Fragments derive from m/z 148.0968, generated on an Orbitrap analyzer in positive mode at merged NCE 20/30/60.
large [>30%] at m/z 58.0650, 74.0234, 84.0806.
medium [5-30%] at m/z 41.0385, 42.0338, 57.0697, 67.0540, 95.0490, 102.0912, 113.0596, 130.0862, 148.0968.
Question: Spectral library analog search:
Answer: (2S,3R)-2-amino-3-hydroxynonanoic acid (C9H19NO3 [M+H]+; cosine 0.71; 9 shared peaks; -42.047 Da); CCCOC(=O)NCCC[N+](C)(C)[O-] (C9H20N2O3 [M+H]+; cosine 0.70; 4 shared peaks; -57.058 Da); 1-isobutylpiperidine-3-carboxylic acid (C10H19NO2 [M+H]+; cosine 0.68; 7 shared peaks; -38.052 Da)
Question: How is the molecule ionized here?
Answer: [M+H]+
Question: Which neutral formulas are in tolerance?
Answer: C6H13NO3 (-0.1 ppm)
Question: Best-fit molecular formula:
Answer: C6H13NO3
Question: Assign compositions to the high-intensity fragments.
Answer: 84.0806 C5H10N+, 74.0234 C2H4NO2+, 58.0650 C3H8N+
Question: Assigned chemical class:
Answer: Organic acids and derivatives > Carboxylic acids and derivatives > Amino acids, peptides, and analogues
Question: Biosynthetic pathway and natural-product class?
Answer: Amino acids and Peptides > Small peptides > Aminoacids
Question: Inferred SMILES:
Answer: CC(O)C(C)C(N)C(=O)O
Question: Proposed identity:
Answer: Hydroxyisoleucine
Question: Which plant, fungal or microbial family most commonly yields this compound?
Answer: Fabaceae
